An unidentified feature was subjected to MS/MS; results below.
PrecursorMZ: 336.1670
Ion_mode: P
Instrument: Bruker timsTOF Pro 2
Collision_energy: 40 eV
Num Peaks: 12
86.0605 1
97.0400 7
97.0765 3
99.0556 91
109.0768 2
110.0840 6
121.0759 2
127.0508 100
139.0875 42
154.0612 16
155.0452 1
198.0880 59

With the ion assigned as [M+H]+, the free molecule has mass 336.1670 - 1.0073 = 335.1597.
31 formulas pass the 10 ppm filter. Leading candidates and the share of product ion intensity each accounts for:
C15H21N5O4 +1.1 ppm, 100%
C12H22FN5O5 -2.3 ppm, 100%
C10H22ClN9O2 +3.7 ppm, 100%
C13H26N3O5P -3.8 ppm, 100%
Equal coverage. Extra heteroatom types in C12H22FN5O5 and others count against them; C15H21N5O4 stands (+1.1 ppm, RDBE 8).
Reading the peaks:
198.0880 C8H12N3O3+, loss of C7H10N2O
154.0612 C6H8N3O2+, loss of C9H14N2O2
139.0875 C7H11N2O+, loss of C8H11N3O3
127.0508 C5H7N2O2+, loss of C10H15N3O2
110.0840 C6H10N2+, loss of C9H12N3O4
99.0556 C4H7N2O+, loss of C11H15N3O3
97.0400 C4H5N2O+, loss of C11H17N3O3
Candidate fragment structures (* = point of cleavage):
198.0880 *CCN(*)C(=O)CN1C(=O)CN(C)C1=O
139.0875 *OCC(*)c1c(C)n[nH]c1C
127.0508 *CN1C(=O)CN(C)C1=O
110.0840 *C(*)c1c(C)n[nH]c1C
Formula C15H21N5O4 - structure O=C1CN(C)C(=O)N1CC(=O)N1CCOCC1c1c(C)n[nH]c1C.
